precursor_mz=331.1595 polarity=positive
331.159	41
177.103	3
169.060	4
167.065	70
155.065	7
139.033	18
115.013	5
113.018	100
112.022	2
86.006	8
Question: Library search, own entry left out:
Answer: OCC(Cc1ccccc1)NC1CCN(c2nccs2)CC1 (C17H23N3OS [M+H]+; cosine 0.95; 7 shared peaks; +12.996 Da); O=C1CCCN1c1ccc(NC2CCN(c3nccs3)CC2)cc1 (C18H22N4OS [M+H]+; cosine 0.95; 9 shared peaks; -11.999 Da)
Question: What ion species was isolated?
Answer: [M+H]+
Question: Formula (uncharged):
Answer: C17H22N4OS
Question: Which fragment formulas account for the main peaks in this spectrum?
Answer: 167.065 C8H11N2S+; 155.065 C7H11N2S+; 139.033 C6H7N2S+; 113.018 C4H5N2S+; 86.006 C3H4NS+
Question: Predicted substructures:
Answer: amide; aniline nitrogen; benzene ring; piperidine; thiazole
Question: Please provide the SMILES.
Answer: CCC(=O)Nc1cccc(NC2CCN(c3nccs3)CC2)c1
Question: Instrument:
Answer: Bruker timsTOF Pro 2
Question: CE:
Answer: stepped 20/40/60 eV
Question: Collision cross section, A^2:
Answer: 171.1
